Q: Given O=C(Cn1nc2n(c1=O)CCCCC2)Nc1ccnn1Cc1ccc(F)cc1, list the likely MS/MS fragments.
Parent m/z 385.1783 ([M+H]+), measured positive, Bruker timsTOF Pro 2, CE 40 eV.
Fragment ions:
83.0293 (4)
96.0811 (6)
109.0453 (100) [C7H6F+]
154.0979 (3) [C7H12N3O+]
166.0982 (66)
192.0935 (2) [C10H11FN3+]
204.0934 (3) [C11H11FN3+]
CCS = 194.9
